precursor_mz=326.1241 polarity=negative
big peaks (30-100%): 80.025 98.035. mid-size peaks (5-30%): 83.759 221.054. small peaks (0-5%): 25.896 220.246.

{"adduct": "[M-H]-", "neutral_mass": "327.1307", "formula": "C14H16F3N5O", "precursor_ion": "C14H15F3N5O-", "smiles": "n1nncn1CC(=O)NC(C)(C)Cc1ccc(C(F)(F)F)cc1", "name": "N-{2-methyl-1-[4-(trifluoromethyl)phenyl]propan-2-yl}-2-(1H-1,2,3,4-tetrazol-1-yl)acetamide", "instrument": "Bruker timsTOF Pro 2", "collision_energy": "60 eV", "ccs": "191.6"}
